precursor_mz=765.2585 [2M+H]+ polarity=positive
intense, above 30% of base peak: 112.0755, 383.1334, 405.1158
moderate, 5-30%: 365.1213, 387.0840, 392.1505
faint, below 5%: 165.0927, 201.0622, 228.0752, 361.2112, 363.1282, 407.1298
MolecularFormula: C17H17F3N4O3. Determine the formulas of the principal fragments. 112.0755 C6H10NO+. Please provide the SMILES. O=C(Nc1cnn(-c2ccccc2)c1C(F)(F)F)NC1CCC(C(=O)O)C1. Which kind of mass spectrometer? Bruker timsTOF Pro 2. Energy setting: stepped 20/40/60 eV. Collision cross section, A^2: 259.8.
